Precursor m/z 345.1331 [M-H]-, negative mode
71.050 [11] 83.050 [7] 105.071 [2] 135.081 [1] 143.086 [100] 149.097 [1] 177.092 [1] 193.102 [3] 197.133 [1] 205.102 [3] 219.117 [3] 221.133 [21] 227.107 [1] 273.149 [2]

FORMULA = C19H22O6
FRAGMENTS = 221.133 C17H17-; 143.086 C11H11-; 83.050 C5H7O-; 71.050 C4H7O-
CLASS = Prenol lipids / Terpene lactones
GROUPS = carboxylic acid, lactone, alcohol
SMILES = C12C(=CC3OC(=O)C1(C)C3O)C1CCC3(O)CC1(CC3=C)C2C(=O)O
NAME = Gibberellic Acid 3-Isolactone
INSTRUMENT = Orbitrap ID-X
COLLISION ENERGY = 60% (normalized)
